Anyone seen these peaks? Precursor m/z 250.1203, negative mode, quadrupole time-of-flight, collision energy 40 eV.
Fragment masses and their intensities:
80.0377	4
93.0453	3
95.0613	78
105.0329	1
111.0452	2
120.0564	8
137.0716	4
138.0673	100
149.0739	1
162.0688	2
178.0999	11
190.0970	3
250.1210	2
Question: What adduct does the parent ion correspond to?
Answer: [M-H]-
Question: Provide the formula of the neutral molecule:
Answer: C12H17N3O3
Question: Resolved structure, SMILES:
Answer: C(=O)(O)CC1(NC(=O)c2cc(CC)[nH]n2)CCC1
Question: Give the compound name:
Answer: 2-[1-(5-ethyl-1H-pyrazole-3-amido)cyclobutyl]acetic acid
